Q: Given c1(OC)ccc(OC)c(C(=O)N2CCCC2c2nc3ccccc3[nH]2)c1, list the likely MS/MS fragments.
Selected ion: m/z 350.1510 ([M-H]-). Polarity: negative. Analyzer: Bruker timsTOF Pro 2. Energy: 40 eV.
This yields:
151.028[35] | 157.078[100] [C10H9N2-] | 169.077[21] [C11H9N2-] | 184.088[8] [C11H10N3-] | 275.069[9] | 304.109[13] [C18H14N3O2-] | 318.126[16] [C19H16N3O2-] | 335.127[20] [C19H17N3O3-]
CCS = 181.5
